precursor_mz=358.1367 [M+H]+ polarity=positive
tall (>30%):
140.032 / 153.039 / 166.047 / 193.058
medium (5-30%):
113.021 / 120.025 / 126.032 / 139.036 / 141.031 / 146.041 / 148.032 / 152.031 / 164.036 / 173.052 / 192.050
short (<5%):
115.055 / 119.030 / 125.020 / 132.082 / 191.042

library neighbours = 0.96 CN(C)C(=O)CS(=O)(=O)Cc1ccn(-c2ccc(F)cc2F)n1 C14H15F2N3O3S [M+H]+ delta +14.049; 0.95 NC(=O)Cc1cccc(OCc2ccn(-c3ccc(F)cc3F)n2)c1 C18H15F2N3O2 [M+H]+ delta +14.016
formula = C19H17F2N3O2
rdbe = 12
name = 2-(3-{[1-(2,4-difluorophenyl)-1H-pyrazol-3-yl]methoxy}phenyl)-N-methylacetamide
smiles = CNC(=O)Cc1cccc(OCc2ccn(-c3ccc(F)cc3F)n2)c1
instrument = Bruker timsTOF Pro 2
collision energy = 60 eV
ccs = 171.7
